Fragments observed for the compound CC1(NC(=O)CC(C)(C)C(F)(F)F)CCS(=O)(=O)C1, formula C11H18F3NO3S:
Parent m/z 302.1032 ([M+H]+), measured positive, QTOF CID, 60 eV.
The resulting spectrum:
> 30 %: m/z 77.021 [C3H3F2+], 85.045 [C5H6F+]
5–30 %: m/z 133.033 [C5H9O2S+]
≤ 5 %: m/z 83.029 [C5H4F+], 105.052 [C5H7F2+]
